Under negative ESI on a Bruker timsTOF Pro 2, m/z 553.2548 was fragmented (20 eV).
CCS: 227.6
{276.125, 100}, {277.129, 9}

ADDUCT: [2M-H]-
NEUTRAL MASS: 277.1314
FORMULA: C15H19NO4
